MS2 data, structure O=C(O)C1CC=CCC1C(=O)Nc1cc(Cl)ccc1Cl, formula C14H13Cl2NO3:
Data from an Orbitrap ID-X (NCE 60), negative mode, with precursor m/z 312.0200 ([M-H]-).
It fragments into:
m/z	Relative intensity
107.0496	14.3
123.9953	6.9
151.0393	3.6
159.9717	100.0
